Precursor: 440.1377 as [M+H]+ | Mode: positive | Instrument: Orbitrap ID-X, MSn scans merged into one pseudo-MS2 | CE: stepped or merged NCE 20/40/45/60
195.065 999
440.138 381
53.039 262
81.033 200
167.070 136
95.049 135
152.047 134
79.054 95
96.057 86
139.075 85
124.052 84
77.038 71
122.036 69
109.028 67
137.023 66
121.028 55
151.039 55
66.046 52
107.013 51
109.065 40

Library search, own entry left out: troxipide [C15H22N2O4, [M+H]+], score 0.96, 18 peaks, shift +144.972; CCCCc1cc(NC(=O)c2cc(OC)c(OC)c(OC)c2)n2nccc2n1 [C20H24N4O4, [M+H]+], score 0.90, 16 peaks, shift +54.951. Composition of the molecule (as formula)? C21H21N5O4S. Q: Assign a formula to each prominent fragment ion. 195.065 C10H11O4+; 167.070 C9H11O3+; 152.047 C8H8O3+; 139.075 C8H11O2+; 79.054 C6H7+. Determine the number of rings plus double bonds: 14. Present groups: amide, methoxy, benzene ring. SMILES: CCc1nnc2sc(-c3ccc(NC(=O)c4cc(OC)c(OC)c(OC)c4)cc3)nn12.
